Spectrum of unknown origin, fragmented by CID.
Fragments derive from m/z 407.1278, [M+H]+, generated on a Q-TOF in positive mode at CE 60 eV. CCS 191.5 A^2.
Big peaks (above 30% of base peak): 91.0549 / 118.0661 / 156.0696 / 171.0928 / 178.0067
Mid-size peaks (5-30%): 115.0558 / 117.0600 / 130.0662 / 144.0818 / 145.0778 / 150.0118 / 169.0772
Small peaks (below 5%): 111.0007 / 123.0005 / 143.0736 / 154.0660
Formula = C22H19ClN4O2
Smiles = Cc1onc(-c2ccccc2Cl)c1C(=O)NC(C)c1nccn1-c1ccccc1
